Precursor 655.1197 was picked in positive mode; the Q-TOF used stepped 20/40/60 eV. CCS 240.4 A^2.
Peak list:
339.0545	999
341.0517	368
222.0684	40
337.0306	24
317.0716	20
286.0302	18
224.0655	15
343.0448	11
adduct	[2M+Na]+
neutral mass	316.0648
formula	C13H17ClN2O3S
fragments	222.0684 C12H13ClNO+
smiles	CNS(=O)(=O)CC1CCCN1C(=O)c1cccc(Cl)c1
